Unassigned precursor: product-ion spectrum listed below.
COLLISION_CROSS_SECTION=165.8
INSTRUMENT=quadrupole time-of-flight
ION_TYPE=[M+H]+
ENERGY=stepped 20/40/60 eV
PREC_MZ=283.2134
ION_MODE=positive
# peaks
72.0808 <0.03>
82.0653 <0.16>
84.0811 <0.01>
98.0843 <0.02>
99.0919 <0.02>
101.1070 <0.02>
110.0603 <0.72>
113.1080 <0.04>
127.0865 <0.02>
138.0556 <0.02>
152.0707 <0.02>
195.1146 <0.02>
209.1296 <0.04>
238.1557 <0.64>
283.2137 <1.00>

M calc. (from [M+H]+): 283.2134 - 1.0073 = 282.2061 Da
Searched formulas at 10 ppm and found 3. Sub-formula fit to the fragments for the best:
C14H26N4O2 +1.9 ppm, 100%
C11H27FN4O3 -2.1 ppm, 40%
C9H27ClN8 +5.0 ppm, 44%
Formula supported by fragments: C14H26N4O2, +1.9 ppm, RDBE 4.
What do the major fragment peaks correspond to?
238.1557 C12H20N3O2+, loss of dimethylamine or ethylamine (C2H7N)
209.1296 C11H17N2O2+, loss of C3H10N2
113.1080 C6H13N2+, loss of C8H14N2O2
110.0603 C6H8NO+, loss of C8H19N3O
82.0653 C5H8N+, loss of C9H19N3O2
Annotation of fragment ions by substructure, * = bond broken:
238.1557 *CCN1CC(C(=O)N2CCNC(C)C2)CC1=O
110.0603 *CCN1CC(*)CC1=O
82.0653 *CCNC(C)C*
Taken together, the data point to 1-[2-(dimethylamino)ethyl]-4-(3-methylpiperazine-1-carbonyl)pyrrolidin-2-one (C14H26N4O2; CN(C)CCN1CC(C(=O)N2CCNC(C)C2)CC1=O).
